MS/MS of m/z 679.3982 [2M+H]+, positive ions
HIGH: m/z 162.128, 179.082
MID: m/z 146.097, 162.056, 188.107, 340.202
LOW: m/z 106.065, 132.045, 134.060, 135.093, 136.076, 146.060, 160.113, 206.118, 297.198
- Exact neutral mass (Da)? 339.1947
- Elemental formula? C20H25N3O2
- Which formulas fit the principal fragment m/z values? 340.202 C20H26N3O2+; 188.107 C12H14NO+; 179.082 C9H11N2O2+; 162.128 C11H16N+; 162.056 C9H8NO2+
- Any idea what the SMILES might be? CCc1c(C(=O)N2CC(C(C)C)c3ccccc32)[nH]c(C)c1C(N)=O
- MS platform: Bruker timsTOF Pro 2
- Energy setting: 60 eV
- CCS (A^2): 256.2
